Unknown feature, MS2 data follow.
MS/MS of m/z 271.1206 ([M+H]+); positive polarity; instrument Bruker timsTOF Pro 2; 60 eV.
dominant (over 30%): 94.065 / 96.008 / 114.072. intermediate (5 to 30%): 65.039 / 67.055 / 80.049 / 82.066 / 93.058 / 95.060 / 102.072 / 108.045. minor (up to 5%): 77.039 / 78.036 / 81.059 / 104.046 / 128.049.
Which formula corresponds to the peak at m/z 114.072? C6H9FN+. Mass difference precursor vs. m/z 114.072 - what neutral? C5H7N3O3. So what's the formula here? C11H15FN4O3. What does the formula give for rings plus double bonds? 6. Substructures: amide; tertiary amine; pyrrolidine. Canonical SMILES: NC(=O)CN1CC(F)CC1CNC(=O)c1ccon1. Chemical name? N-{[(2S,4S)-1-(carbamoylmethyl)-4-fluoropyrrolidin-2-yl]methyl}-1,2-oxazole-3-carboxamide.
